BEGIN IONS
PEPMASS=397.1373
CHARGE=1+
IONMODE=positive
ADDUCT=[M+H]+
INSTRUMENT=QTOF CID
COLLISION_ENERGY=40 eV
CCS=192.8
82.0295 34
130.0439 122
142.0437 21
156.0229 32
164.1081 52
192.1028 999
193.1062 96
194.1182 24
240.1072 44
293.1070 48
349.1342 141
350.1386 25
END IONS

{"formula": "C17H24N4O3S2", "name": "2-(1,3-dioxo-octahydro-1H-isoindol-2-yl)-N-(5-ethyl-1,3,4-thiadiazol-2-yl)-4-(methylsulfanyl)butanamide", "smiles": "CCc1nnc(NC(=O)C(CCSC)N2C(=O)C3CCCCC3C2=O)s1"}
